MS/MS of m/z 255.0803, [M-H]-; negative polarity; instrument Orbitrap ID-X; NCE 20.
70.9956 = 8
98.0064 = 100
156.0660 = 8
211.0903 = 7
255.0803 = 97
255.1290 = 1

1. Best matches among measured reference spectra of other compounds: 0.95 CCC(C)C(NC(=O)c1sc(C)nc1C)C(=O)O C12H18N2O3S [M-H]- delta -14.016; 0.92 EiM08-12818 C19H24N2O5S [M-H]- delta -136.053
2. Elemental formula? C11H16N2O3S
3. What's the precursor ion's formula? C11H15N2O3S-
4. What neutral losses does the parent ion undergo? CO2 (carbon dioxide) to 211.0903
5. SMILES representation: Cc1ncsc1C(=O)NC(C(=O)O)C(C)(C)C
